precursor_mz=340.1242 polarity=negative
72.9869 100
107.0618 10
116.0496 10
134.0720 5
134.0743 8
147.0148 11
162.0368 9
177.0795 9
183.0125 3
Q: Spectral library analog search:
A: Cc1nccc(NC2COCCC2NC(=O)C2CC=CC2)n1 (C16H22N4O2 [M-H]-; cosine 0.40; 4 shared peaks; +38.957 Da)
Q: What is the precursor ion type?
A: [M-H]-
Q: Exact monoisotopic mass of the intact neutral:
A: 341.1310
Q: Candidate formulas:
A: C17H25ClNO2P (+1.0 ppm), C17H19N5OS (+1.3 ppm), C17H24FNOS2 (+9.2 ppm), C14H20ClF4N3 (+9.6 ppm); 55 CHNOPSFCl formulas within 10 ppm
Q: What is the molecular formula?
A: C17H19N5OS
Q: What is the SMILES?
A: Cc1ccc(Cc2nnc(NC(=O)NC3CCCC3C#N)s2)cc1
Q: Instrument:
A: Bruker timsTOF Pro 2
Q: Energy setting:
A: 60 eV
Q: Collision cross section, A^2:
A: 193.0
